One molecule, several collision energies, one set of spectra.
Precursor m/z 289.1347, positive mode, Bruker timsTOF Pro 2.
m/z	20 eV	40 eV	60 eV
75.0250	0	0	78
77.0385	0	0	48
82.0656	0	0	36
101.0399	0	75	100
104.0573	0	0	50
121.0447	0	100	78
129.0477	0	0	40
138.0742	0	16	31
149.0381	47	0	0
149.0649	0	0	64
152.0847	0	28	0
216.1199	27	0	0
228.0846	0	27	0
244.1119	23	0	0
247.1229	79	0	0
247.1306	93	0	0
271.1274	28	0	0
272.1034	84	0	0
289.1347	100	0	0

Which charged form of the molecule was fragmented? [M+H-CH3OH]+. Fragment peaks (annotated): 247.1229 C14H16FN2O+, 244.1119 C15H15FNO+, 228.0846 C14H11FNO+, 216.1199 C14H15FN+, 149.0649 C9H8FN+, 138.0742 C8H9FN+, 121.0447 C8H6F+, 82.0656 C5H8N+. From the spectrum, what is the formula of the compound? C17H21FN2O3. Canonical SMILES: C1CC2CC(=O)NCC1N2C(=O)C(C)(OC)c1ccccc1F. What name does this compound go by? 9-[2-(2-fluorophenyl)-2-methoxypropanoyl]-3,9-diazabicyclo[4.2.1]nonan-4-one.
